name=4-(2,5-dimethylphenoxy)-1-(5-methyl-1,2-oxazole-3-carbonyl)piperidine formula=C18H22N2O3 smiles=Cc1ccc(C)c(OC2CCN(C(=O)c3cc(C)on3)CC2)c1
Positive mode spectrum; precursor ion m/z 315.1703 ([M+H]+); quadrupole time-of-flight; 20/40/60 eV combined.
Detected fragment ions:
strong (>30%): 110.024 139.051 193.098
medium (5-30%): 82.066 84.082 96.045 110.061 151.087
CCS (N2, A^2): 180.8
